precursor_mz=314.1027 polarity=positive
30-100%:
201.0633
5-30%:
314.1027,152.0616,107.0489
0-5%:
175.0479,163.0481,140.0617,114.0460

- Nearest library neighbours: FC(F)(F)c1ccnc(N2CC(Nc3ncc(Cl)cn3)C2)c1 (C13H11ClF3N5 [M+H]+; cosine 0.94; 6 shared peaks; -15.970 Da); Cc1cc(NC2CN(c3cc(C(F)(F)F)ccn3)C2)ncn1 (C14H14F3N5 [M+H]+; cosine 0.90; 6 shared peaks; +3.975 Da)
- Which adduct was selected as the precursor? [M+H]+
- Calc. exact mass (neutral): 313.0951
- Which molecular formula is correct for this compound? C13H11F4N5
- How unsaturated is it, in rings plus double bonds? 9
- Structure, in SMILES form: Fc1cncnc1NC1CN(c2cc(C(F)(F)F)ccn2)C1
- Instrument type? Orbitrap ID-X
- CE: NCE 30%
